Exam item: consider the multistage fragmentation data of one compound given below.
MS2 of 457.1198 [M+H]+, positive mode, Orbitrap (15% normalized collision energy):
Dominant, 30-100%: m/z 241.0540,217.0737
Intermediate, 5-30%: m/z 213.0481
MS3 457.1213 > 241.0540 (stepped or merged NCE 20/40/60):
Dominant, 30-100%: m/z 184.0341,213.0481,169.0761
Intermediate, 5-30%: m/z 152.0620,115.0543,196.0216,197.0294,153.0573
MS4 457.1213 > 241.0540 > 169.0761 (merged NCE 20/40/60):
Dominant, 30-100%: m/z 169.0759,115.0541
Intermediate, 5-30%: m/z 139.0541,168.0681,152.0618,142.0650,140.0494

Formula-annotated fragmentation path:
C21H22ClN6O2S+ -(C9H13ClN2O2)-> C12H9N4S+
1. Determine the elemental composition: C21H21ClN6O2S
2. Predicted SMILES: CCCCc1nc(Cl)c(C(=O)OC)n1Cc1ccc(-c2ccccc2-c2nn[nH]n2)s1
